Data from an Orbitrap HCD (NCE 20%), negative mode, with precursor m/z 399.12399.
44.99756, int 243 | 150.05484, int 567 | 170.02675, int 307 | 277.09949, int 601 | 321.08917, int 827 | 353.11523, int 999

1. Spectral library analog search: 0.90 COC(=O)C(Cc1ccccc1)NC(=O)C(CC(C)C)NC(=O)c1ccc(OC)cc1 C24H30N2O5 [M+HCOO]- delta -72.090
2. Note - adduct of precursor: [M+HCOO]-
3. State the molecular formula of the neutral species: C16H22N2O5S
4. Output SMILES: COC(=O)C(CCSC)NC(=O)CNC(=O)c1ccc(OC)cc1
